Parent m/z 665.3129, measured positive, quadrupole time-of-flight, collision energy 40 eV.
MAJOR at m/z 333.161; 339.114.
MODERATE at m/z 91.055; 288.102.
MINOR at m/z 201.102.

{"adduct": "[2M+H]+", "formula": "C21H20N2O2", "name": "N,N-dimethyl-4-[2-(naphthalen-1-yl)acetamido]benzamide", "smiles": "CN(C)C(=O)c1ccc(NC(=O)Cc2cccc3ccccc23)cc1"}
